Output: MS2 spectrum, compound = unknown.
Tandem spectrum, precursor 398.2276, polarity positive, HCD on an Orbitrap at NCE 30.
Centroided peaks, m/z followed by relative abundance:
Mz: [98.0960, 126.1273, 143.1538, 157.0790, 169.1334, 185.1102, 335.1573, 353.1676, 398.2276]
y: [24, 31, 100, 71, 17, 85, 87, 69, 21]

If [M+H]+ is correct, the neutral compound is 398.2276 - 1.0073 = 397.2203 Da.
5 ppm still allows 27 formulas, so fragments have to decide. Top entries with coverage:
C20H32FN3O2S +1.0 ppm, 100%
C18H34F2NO4P +2.4 ppm, 76%
C15H33ClFN7S +3.2 ppm, 79%
C23H31N3OS +3.9 ppm, 100%
C13H29F2N9OS +4.9 ppm, 100%
Rather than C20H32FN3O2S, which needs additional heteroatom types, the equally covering C23H31N3OS is selected (+3.9 ppm, RDBE 10).
Identify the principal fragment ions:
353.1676 C21H25N2OS+, loss of dimethylamine or ethylamine (C2H7N)
335.1573 C21H23N2S+, loss of C2H9NO
185.1102 C9H17N2S+, loss of C14H15NO
157.0790 C7H13N2S+, loss of C16H19NO
143.1538 C8H19N2+, loss of C15H13NOS
Everything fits c1cccc(C(O)C(NC(=S)NC2CCCCC2N(C)C)c2ccccc2)c1, a C23H31N3OS molecule.
